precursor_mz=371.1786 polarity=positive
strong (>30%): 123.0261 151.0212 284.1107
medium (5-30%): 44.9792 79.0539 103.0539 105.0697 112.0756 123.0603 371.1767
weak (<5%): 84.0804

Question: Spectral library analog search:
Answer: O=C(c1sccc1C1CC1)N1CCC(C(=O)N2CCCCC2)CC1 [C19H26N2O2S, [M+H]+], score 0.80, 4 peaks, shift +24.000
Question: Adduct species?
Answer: [M+H]+
Question: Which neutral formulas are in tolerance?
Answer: C13H22N8O5 (0.0 ppm), C21H26N2O2S (-0.5 ppm), C16H27ClN6S (+1.8 ppm), C15H32Cl2N4S (-3.1 ppm), C14H29ClFN4O2P (+3.4 ppm); 35 CHNOPSFCl formulas within 5 ppm
Question: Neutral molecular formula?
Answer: C21H26N2O2S
Question: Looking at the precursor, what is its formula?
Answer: C21H27N2O2S+
Question: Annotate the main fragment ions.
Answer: 284.1107 C17H18NOS+; 151.0212 C8H7OS+; 123.0261 C7H7S+
Question: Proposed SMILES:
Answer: N(CC(c1cccc(C)c1)N1CCOCC1)C(=O)c1sccc1C1CC1
Question: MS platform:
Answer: Orbitrap ID-X
Question: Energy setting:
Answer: stepped or merged NCE 20/30/60
